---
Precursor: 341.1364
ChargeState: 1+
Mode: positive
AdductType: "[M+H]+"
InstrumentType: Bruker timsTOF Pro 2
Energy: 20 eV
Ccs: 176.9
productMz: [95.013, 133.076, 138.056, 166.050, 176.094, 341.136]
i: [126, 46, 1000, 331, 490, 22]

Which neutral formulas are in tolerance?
C13H22F6OS (-1.3 ppm), C16H16N6O3 (+2.2 ppm), C8H17F5N6O3 (+2.6 ppm), C11H14F2N10O (-8.5 ppm); 66 CHNOPSFCl formulas within 10 ppm
Deduce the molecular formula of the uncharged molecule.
C16H16N6O3
Major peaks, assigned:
176.094 C8H10N5+, 166.050 C8H8NO3+, 138.056 C7H8NO2+, 133.076 C8H9N2+, 95.013 C5H3O2+
Precursor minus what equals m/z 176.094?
C8H7NO3
Connectivity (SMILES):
CC(NC(=O)c1ccco1)C(=O)Nc1cccc(-c2nnnn2C)c1
